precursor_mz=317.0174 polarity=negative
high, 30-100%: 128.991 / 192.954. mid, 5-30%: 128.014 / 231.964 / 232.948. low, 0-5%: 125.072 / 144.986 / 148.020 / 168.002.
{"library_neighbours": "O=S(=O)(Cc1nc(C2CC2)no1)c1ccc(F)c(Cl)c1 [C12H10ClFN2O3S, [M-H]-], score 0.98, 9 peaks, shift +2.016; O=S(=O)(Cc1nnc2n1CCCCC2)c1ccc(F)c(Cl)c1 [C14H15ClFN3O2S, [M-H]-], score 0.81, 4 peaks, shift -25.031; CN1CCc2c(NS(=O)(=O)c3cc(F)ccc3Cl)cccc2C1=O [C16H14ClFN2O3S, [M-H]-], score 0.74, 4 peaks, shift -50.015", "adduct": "[M-H]-", "formula": "C12H12ClFN2O3S", "fragments": "192.954 C6H3ClFO2S-, 128.991 C6H3ClF-", "rdbe": "7", "smiles": "CCCc1noc(CS(=O)(=O)c2ccc(F)c(Cl)c2)n1", "instrument": "Bruker timsTOF Pro 2", "collision_energy": "40 eV", "ccs": "165.9"}
